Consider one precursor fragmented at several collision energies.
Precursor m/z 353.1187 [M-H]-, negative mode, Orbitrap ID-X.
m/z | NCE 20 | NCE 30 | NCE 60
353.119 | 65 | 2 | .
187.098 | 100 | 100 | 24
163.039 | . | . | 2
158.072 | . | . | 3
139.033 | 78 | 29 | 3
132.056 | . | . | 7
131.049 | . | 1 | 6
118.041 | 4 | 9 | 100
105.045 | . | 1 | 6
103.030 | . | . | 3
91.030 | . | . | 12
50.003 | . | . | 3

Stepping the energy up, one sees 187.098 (C10H11N4-) lose its lead to 118.041 (C6H4N3-).
Formula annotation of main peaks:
187.098 C10H11N4-; 139.033 C6H7N2S-; 118.041 C6H4N3-; 91.030 C5H3N2-
State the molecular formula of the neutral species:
C17H18N6OS
Write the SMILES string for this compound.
N#Cc1ccc(N2CCN(C(=O)Nc3nc(C4CC4)cs3)CC2)nc1
